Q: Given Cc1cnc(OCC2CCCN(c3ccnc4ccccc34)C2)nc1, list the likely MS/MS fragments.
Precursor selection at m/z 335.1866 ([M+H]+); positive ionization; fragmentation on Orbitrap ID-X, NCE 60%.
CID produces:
130.065:9[C9H8N+] 156.068:10[C10H8N2+] 157.076:23[C10H9N2+] 169.076:17[C11H9N2+] 170.084:11[C11H10N2+] 171.092:100[C11H11N2+] 183.092:8[C12H11N2+] 197.107:6[C13H13N2+] 209.107:12[C14H13N2+] 210.115:5[C14H14N2+] 223.123:5[C15H15N2+] 225.139:25[C15H17N2+]
